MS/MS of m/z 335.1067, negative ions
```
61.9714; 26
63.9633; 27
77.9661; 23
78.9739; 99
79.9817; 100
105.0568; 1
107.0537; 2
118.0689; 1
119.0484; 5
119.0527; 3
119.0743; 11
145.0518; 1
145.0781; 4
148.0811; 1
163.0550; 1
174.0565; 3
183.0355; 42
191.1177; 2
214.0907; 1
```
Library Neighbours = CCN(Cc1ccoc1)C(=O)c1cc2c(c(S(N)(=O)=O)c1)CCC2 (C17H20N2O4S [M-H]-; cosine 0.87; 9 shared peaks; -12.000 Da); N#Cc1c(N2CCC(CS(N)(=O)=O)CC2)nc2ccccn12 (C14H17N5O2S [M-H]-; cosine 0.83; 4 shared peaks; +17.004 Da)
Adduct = [M-H]-
Candidate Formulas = C14H22F2N2OS2 (-0.6 ppm), C16H20N2O4S (-1.2 ppm), C24H16O2 (-3.1 ppm), C9H20ClF3N6S (+8.6 ppm); 76 CHNOPSFCl formulas within 10 ppm
Formula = C16H20N2O4S
Precursor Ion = C16H19N2O4S-
Fragments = 183.0355 C8H9NO2S-; 79.9817 H2NO2S-; 78.9739 HNO2S-
Smiles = CCN(Cc1ccoc1)C(=O)c1cc(C)c(C)c(S(N)(=O)=O)c1
Instrument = Bruker timsTOF Pro 2
Collision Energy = 60 eV
Ccs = 181.9
